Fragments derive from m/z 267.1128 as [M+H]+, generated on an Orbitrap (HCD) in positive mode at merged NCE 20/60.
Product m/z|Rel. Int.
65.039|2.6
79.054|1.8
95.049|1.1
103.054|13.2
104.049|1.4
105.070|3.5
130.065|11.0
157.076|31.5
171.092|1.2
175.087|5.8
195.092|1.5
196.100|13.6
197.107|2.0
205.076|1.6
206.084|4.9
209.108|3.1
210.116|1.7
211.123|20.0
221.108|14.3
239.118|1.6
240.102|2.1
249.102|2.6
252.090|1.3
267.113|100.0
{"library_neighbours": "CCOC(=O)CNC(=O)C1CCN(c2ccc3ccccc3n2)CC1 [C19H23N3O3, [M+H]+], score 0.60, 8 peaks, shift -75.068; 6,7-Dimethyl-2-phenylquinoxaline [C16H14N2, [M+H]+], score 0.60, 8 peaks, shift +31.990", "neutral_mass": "266.1055", "candidate_formulas": "C16H14N2O2 (0.0 ppm), C13H18ClF3 (+2.3 ppm), C11H15ClN6 (+3.2 ppm), C11H17F3N2S (-3.5 ppm), C13H15FN2O3 (-4.3 ppm); 12 CHNOPSFCl formulas within 5 ppm", "formula": "C16H14N2O2", "fragments": "221.108 C15H13N2+; 206.084 C14H10N2+; 157.076 C10H9N2+", "groups": "phenol, benzene ring", "name": "Tyrphostin AG1433", "smiles": "Cc1cc2ncc(-c3ccc(O)c(O)c3)nc2cc1C"}
